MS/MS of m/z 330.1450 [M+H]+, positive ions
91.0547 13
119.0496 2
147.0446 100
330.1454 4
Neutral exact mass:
329.1376
Assigned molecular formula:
C17H19N3O4
Rings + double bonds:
10
Compound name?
2-[(2R,4R)-1-(2,3-dihydro-1-benzofuran-7-carbonyl)-4-methoxypyrrolidin-2-yl]-5-methyl-1,3,4-oxadiazole
Putative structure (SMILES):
COC1CC(c2nnc(C)o2)N(C(=O)c2cccc3c2OCC3)C1
Which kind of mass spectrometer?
Bruker timsTOF Pro 2
Collision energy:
20/40/60 eV combined
Collision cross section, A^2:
173.0
